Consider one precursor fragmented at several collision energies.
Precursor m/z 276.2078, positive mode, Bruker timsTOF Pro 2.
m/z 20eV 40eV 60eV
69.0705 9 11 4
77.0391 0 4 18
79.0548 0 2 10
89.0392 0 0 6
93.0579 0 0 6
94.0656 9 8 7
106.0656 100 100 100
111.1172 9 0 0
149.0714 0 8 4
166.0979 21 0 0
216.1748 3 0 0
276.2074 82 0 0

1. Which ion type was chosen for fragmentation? [M+H]+
2. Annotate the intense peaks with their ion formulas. 166.0979 C8H12N3O+, 106.0656 C7H8N+, 79.0548 C6H7+, 77.0391 C6H5+, 69.0705 C5H9+
3. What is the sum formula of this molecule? C16H25N3O
4. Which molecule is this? [(4-{[(2-methylcyclohexyl)methyl]amino}phenyl)methyl]urea
5. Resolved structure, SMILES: CC1CCCCC1CNc1ccc(CNC(N)=O)cc1
